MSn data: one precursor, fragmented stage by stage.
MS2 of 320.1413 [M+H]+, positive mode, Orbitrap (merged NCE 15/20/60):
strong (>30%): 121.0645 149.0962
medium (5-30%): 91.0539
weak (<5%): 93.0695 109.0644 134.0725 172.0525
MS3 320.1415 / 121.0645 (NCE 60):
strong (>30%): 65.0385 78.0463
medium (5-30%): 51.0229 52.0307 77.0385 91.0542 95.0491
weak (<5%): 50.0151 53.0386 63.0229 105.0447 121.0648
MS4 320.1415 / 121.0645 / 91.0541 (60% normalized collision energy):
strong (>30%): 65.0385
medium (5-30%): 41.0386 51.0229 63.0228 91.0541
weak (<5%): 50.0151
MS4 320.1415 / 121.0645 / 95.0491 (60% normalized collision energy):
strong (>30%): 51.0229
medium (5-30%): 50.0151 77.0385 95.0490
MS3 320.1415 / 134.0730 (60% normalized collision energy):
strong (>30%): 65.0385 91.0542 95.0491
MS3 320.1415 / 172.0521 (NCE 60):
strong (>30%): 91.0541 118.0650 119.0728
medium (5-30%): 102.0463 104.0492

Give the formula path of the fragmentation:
C18H23ClNO2+, minus C10H14ClNO gives C8H9O+, minus CH2O gives C7H7+
C18H23ClNO2+, minus C10H14ClNO gives C8H9O+, minus C2H2 gives C6H7O+
C18H23ClNO2+, minus C10H12O gives C8H11ClNO+
1. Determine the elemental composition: C18H22ClNO2
2. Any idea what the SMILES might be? CCC(NCC(O)c1ccc(Cl)cc1)c1ccc(OC)cc1
